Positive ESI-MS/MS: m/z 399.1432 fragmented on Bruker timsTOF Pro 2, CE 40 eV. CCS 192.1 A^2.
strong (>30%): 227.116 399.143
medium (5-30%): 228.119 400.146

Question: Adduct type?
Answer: [M+Na]+
Question: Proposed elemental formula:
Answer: C21H20N4O3
Question: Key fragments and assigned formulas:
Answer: 227.116 C12H16N2NaO+
Question: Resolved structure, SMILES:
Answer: O=C(NCc1cccc(CN2CCCC2=O)c1)c1n[nH]c2ccccc2c1=O
